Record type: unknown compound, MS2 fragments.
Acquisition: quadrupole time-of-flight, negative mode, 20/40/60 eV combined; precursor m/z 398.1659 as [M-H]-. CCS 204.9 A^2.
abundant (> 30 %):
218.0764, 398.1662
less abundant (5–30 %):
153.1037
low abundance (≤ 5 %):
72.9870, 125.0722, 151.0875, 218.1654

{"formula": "C20H25N5O2S", "groups": "amide, urea, benzene ring, pyrrolidine", "smiles": "CC(C)(c1ccccc1)c1nnc(NC(=O)N2CCCC2C(=O)NC2CC2)s1"}
